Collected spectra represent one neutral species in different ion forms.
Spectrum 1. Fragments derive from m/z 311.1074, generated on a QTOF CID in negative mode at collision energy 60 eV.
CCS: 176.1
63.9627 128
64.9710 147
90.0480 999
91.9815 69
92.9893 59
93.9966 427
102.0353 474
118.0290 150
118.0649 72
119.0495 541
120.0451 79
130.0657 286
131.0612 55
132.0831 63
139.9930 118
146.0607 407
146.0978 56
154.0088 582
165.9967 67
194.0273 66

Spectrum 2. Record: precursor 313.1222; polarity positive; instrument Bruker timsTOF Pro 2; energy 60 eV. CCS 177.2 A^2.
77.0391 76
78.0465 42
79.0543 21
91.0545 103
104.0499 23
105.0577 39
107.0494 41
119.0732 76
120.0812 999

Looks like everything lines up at 312.1147 from 311.1074 as [M-H]-; 312.1149 from 313.1222 as [M+H]+ neutral.
{"formula": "C14H20N2O4S", "fragments": "from the [M-H]- precursor, 154.0088 C7H6O2S-; 146.0607 C9H8NO-; 102.0353 C7H4N-; 93.9966 CH4NO2S-; 90.0480 C7H6-", "name": "2-methyl-1-{[4-(methylsulfamoyl)phenyl]methyl}pyrrolidine-2-carboxylic acid", "smiles": "CNS(=O)(=O)c1ccc(CN2CCCC2(C)C(=O)O)cc1"}
